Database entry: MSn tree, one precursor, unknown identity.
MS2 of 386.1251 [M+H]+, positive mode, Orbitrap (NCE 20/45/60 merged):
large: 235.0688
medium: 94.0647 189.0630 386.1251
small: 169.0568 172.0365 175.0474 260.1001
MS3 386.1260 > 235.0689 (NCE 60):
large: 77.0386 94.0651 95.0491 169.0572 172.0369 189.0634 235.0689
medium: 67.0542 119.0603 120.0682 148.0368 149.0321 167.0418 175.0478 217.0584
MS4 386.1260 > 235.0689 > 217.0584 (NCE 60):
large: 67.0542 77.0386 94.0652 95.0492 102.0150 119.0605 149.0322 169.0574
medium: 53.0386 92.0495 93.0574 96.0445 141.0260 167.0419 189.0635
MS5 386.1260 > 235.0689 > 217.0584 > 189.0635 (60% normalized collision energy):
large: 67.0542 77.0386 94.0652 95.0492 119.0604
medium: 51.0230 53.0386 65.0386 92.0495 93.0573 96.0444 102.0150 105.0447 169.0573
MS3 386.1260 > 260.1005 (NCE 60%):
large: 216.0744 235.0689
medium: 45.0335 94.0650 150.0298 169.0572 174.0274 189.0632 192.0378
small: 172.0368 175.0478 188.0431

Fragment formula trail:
C16H19F3N5OS+ -(C5H6N2S)-> C11H13F3N3O+
Suggest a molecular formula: C16H18F3N5OS. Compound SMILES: O=C(c1nc(C(F)(F)F)n2c1CCCC2)N1CCN(c2nccs2)CC1.
